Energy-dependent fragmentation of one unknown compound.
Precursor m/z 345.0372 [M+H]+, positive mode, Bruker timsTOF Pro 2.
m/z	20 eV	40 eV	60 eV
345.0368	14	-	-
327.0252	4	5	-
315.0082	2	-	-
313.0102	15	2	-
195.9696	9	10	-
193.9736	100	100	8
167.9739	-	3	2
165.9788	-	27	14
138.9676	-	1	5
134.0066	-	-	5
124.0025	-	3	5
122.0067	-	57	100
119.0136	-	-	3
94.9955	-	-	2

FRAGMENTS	313.0102 C15H9N2O2S2+, 193.9736 C8H4NOS2+, 165.9788 C7H4NS2+
FORMULA	C16H12N2O3S2
SMILES	c1cc(NC(=O)c2csc(-c3cccs3)n2)cc(C(=O)OC)c1
